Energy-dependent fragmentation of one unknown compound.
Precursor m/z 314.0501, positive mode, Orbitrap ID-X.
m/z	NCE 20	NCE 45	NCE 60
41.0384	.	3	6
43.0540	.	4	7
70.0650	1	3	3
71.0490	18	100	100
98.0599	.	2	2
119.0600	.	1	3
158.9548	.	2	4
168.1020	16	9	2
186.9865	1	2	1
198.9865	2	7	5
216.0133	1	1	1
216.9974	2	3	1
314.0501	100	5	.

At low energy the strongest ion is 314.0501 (C12H17BrN3O2+), but at high energy 71.0490 (C4H7O+) outgrows it.
Determine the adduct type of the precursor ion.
[M+H]+
Assign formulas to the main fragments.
168.1020 C9H14NO2+; 71.0490 C4H7O+
Formula:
C12H16BrN3O2
Elucidated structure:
c1c(Br)cnn1CC1CN(C(=O)C2CCCO2)C1
